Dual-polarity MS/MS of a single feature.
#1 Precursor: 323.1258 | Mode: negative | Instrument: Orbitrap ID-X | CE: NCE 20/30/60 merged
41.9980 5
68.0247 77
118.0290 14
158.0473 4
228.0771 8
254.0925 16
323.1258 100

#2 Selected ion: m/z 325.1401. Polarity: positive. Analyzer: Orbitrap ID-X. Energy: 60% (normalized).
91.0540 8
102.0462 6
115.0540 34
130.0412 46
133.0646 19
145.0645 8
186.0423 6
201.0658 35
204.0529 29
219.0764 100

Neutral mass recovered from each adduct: 324.1331 from 323.1258 as [M-H]-, 324.1328 from 325.1401 as [M+H]+.
1. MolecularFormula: C16H16N6O2
2. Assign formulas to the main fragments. from the [M-H]- precursor, 254.0925 C14H12N3O2-, 228.0771 C12H10N3O2-, 68.0247 C2H2N3-, 41.9980 CNO-
3. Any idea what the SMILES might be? COc1ccccc1-c1cc(C(=O)N2CC(n3nccn3)C2)[nH]n1
